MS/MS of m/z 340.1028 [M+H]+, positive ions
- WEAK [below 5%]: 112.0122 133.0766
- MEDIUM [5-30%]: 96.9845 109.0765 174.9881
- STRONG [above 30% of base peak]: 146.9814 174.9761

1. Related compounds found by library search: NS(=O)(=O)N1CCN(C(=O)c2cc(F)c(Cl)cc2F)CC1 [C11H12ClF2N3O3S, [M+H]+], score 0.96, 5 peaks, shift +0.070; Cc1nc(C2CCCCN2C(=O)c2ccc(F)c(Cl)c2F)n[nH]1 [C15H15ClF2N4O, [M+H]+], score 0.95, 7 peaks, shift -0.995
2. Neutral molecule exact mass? 339.0950
3. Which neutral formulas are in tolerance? C16H16ClF2N3O (+1.6 ppm), C14H21ClF2NO2P (-3.3 ppm), C12H23ClN3O2PS (+5.3 ppm); 73 CHNOPSFCl formulas within 10 ppm
4. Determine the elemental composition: C16H16ClF2N3O
5. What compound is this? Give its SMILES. Cc1c(C2CCCN2C(=O)c2ccc(F)c(Cl)c2F)cnn1C
6. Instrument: Bruker timsTOF Pro 2
7. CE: 60 eV
8. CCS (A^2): 177.7
